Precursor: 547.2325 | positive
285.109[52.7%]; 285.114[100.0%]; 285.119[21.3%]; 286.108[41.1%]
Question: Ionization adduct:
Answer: [2M+Na]+
Question: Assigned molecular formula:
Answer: C16H14N4
Question: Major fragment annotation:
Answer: 285.109 C16H14N4Na+
Question: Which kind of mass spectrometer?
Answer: Bruker timsTOF Pro 2
Question: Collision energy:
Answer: 40 eV
Question: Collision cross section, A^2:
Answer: 229.5
